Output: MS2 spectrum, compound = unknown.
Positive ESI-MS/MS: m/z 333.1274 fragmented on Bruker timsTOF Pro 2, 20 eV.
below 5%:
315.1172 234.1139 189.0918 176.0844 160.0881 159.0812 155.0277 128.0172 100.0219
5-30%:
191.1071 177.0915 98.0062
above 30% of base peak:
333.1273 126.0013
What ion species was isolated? [M+H]+. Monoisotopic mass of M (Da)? 332.1195. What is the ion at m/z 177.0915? C11H13O2+. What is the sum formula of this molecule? C17H20N2O3S. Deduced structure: COc1cc(CC2CN(C(=O)c3cnc(C)s3)C2)cc(OC)c1.
